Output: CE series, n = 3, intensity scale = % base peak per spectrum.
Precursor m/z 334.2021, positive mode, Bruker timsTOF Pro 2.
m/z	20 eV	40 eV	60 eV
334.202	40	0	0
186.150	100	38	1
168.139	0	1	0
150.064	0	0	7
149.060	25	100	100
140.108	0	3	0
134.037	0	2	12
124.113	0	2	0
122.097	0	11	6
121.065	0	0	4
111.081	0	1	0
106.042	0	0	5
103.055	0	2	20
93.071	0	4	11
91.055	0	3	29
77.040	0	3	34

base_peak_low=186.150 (C10H20NO2+); base_peak_high=149.060 (C9H9O2+)
Q: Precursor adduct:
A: [M+H]+
Q: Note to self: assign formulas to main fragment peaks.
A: 186.150 C10H20NO2+, 149.060 C9H9O2+, 134.037 C8H6O2+, 122.097 C8H12N+, 103.055 C8H7+, 93.071 C7H9+, 91.055 C7H7+, 77.040 C6H5+
Q: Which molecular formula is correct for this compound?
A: C19H27NO4
Q: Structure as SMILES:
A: CCOC1CC(O)C12CCN(C(=O)c1ccc(CC)cc1O)CC2
